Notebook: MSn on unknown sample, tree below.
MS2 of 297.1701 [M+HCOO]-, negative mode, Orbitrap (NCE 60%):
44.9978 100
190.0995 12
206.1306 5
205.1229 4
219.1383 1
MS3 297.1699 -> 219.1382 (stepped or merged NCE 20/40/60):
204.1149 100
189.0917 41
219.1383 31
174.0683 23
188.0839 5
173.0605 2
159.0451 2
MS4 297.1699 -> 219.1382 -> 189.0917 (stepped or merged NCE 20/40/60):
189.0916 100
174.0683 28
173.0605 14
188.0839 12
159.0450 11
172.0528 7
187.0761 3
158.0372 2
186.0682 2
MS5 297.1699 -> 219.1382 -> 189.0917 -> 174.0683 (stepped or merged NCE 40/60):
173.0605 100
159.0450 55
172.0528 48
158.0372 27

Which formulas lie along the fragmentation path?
C16H25O5- -(C2H6O3)-> C14H19O2- -(C2H6)-> C12H13O2- -(CH3)-> C11H10O2-
{"formula": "C15H24O3", "class": "Organooxygen compounds / Carbonyl compounds", "np_class": "Terpenoids; Sesquiterpenoids; Drimane sesquiterpenoids", "smiles": "CC1=CC(=O)C2C(C)(C)CCCC2(C)C1(O)CO", "name": "9alpha,11-Dihydroxydrim-7-en-6-one"}
